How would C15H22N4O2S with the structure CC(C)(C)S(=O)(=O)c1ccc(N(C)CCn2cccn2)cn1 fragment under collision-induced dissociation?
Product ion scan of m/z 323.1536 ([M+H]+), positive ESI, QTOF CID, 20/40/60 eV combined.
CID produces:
94.065 6 | 119.061 10 "C7H7N2+" | 120.068 15 "C7H8N2+" | 133.076 10 "C8H9N2+" | 135.092 18 "C8H11N2+" | 140.017 48 | 168.035 15 "C7H8N2OS+" | 181.043 68 "C8H9N2OS+" | 203.130 10 "C11H15N4+" | 249.081 100 "C11H13N4OS+" | 267.092 29 "C11H15N4O2S+" | 323.154 19 "C15H23N4O2S+"
